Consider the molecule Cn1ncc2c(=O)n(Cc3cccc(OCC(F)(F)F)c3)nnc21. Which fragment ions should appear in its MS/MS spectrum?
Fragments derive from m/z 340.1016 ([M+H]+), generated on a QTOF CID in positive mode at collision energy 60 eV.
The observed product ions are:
(189.0533, 1.00) <C9H8F3O+>
(91.0553, 0.70)
(78.0475, 0.60)
(107.0496, 0.38) <C7H7O+>
(106.0420, 0.18)
(77.0396, 0.11)
(109.0429, 0.05)
(83.0113, 0.04) <C2H2F3+>
(121.0458, 0.03)
Collision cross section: 170.6
